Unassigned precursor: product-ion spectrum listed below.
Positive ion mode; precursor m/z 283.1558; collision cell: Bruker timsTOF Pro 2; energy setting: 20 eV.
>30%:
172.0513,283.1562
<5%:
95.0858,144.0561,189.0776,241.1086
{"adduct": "[M+H]+", "neutral_mass": "282.1481", "precursor_ion": "C16H19N4O+", "fragments": "172.0513 C9H6N3O+; 144.0561 C8H6N3+", "formula": "C16H18N4O", "rdbe": "10", "groups": "amide; benzene ring; pyrrolidine", "smiles": "O=C(c1cccc(-c2ncn[nH]2)c1)N1CCCC1C1CC1"}
